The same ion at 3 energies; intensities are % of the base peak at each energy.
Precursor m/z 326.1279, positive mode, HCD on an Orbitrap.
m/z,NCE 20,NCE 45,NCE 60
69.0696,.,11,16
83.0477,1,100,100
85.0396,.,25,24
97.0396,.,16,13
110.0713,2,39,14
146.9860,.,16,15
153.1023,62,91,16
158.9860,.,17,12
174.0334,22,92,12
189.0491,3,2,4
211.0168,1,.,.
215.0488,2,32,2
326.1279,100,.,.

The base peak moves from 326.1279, C13H20N5O3S+, at the lowest energy to 83.0477, C3H5N3+, at the highest.
ADDUCT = [M+H]+
FORMULA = C13H19N5O3S
SMILES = CCn1nccc1NS(=O)(=O)c1cnn2c1OCC(C)(C)C2
